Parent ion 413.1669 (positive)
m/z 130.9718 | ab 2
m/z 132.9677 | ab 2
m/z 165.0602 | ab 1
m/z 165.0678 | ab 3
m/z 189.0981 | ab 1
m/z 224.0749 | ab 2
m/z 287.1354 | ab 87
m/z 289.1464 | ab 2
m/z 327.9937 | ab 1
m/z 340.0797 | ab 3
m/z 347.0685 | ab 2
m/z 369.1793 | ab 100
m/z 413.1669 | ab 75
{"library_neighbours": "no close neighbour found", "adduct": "[M+Na]+", "candidate_formulas": "C16H28ClFN6S (+2.1 ppm), C24H26N2OS (+2.8 ppm), C20H26N2O6 (-3.6 ppm), C19H31ClO6 (-8.3 ppm), C14H21F3N8O2 (+9.5 ppm); 103 CHNOPSFCl formulas within 10 ppm", "formula": "C20H26N2O6", "neutral_losses": "CO2 (carbon dioxide) to 369.1793", "name": "1-{[1-(2,4-dimethoxybenzoyl)piperidin-4-yl]carbamoyl}cyclobutane-1-carboxylic acid", "smiles": "COc1ccc(C(=O)N2CCC(NC(=O)C3(C(=O)O)CCC3)CC2)c(OC)c1", "instrument": "Bruker timsTOF Pro 2", "collision_energy": "20 eV", "ccs": "193.5"}
